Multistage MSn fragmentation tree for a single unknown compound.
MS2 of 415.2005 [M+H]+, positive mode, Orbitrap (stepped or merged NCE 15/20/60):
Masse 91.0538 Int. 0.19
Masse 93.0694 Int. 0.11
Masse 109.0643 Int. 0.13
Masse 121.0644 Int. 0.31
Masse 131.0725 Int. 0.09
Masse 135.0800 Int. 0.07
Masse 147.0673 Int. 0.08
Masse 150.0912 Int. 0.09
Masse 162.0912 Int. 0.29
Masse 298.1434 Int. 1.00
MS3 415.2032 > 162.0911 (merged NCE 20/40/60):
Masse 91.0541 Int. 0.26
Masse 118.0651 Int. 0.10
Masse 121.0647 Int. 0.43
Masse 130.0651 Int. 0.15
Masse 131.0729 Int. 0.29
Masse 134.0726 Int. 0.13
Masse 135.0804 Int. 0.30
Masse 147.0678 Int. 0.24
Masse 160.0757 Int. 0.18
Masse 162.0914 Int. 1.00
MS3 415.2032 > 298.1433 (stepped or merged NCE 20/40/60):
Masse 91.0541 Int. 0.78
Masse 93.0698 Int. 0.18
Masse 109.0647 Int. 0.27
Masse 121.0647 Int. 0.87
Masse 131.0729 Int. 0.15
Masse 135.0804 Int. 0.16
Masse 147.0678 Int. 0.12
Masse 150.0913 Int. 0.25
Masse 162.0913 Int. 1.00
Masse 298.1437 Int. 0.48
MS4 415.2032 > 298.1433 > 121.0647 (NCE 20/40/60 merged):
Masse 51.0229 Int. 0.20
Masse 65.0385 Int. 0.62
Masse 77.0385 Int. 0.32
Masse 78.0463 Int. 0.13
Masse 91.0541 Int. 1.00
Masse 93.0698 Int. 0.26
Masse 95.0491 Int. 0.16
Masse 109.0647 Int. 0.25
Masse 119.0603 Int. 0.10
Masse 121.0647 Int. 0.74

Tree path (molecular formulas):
C26H27N2O3+ -(C16H15NO2)-> C10H12NO+
C26H27N2O3+ -(C8H7N)-> C18H20NO3+ -(C10H11NO2)-> C8H9O+
{"formula": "C26H26N2O3", "smiles": "COc1ccc(C(CNC(=O)COc2cccc(C)c2)c2c[nH]c3ccccc23)cc1"}
